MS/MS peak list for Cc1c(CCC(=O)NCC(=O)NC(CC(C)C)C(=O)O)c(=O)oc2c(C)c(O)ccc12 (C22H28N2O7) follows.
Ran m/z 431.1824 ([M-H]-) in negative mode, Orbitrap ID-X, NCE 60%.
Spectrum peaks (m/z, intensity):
67.018 [4] (C4H3O-); 73.040 [5] (C2H5N2O-); 106.029 [4] (C6H4NO-); 110.024 [4] (C5H4NO2-); 123.044 [5] (C7H7O2-); 130.086 [37] (C6H12NO2-); 143.118 [100] (C7H15N2O-); 149.060 [19] (C9H9O2-); 150.018 [8]; 187.107 [3] (C8H15N2O3-); 189.054 [22] (C11H9O3-); 197.083 [4]; 201.054 [22] (C12H9O3-); 202.062 [8] (C12H10O3-); 203.070 [3] (C12H11O3-); 212.106 [4]; 215.070 [3] (C13H11O3-); 217.085 [4] (C13H13O3-); 237.122 [3]; 256.096 [5] (C15H14NO3-)
